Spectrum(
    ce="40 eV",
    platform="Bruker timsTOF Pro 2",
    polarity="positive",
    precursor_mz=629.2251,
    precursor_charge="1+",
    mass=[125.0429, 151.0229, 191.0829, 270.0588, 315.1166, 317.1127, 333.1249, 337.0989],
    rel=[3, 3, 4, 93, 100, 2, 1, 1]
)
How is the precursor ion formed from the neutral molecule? [2M+H]+. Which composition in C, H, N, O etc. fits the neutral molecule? C17H18N2O2S. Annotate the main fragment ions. 270.0588 C15H12NO2S+, 191.0829 C10H11N2O2+, 125.0429 C7H9S+. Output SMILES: CCNC(=O)c1cccc(NC(=O)c2cc3c(s2)CCC3)c1.
